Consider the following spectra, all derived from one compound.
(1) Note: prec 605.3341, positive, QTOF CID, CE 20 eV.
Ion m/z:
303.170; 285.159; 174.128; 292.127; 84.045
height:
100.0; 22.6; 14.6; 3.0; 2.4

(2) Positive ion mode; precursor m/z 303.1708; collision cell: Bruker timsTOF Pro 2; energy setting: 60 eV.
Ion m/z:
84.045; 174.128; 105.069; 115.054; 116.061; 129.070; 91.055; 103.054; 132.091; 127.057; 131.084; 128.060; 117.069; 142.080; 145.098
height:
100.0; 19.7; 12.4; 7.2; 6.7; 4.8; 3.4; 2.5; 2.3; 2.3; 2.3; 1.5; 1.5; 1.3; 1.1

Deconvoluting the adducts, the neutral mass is 302.1634 from 605.3341 as [2M+H]+; 302.1635 from 303.1708 as [M+H]+.
{"formula": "C17H22N2O3", "fragments": "from the [2M+H]+ precursor, 303.170 C17H23N2O3+, 285.159 C17H21N2O2+, 174.128 C12H16N+", "smiles": "C1(=O)CCC(C(=O)N2CCC(c3ccccc3CO)CC2)N1"}
